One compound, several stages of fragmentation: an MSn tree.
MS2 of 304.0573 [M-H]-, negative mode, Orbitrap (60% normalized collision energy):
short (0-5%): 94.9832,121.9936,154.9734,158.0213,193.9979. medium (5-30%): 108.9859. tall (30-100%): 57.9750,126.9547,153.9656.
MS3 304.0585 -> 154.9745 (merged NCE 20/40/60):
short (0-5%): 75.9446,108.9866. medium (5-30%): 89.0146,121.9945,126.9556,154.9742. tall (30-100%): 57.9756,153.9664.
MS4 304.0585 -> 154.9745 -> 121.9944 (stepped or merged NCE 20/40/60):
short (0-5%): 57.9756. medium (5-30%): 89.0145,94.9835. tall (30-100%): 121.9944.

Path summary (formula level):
C14H14N3OS2- -(C9H11NO)-> C5H3N2S2- -(HS)-> C5H2N2S-
Which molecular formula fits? C14H15N3OS2
Structure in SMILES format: COc1c(C)cnc(CSc2nc3sccc3[nH]2)c1C
